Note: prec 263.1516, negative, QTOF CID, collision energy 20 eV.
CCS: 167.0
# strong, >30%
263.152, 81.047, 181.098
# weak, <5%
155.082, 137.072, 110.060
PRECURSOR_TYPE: [M-H]-
Neutral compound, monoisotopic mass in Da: 264.1586
What's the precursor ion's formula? C13H19N4O2-
Which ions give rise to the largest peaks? 181.098 C9H13N2O2-; 155.082 C7H11N2O2-; 81.047 C4H5N2-
Which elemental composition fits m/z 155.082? C7H11N2O2-
Which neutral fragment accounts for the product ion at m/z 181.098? C4H6N2
Suggest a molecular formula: C13H20N4O2
Q: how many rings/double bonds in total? 6
Structural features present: amide; lactam; pyrazole
Name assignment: (2S,4S)-4-methyl-N-[2-(4-methyl-1H-pyrazol-1-yl)ethyl]-6-oxopiperidine-2-carboxamide
Output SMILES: Cc1cnn(CCNC(=O)C2CC(C)CC(=O)N2)c1
